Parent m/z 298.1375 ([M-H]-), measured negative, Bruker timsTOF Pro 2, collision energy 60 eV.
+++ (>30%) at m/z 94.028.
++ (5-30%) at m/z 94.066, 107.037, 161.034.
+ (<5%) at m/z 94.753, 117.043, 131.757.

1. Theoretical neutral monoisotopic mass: 299.1445
2. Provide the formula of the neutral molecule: C14H19F2N3O2
3. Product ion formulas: 161.034 C8H5N2O2-, 94.066 C6H8N-, 94.028 C5H4NO-
4. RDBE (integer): 6
5. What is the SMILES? CCC1CN(C(=O)c2cccc(=O)[nH]2)CCN1CC(F)F
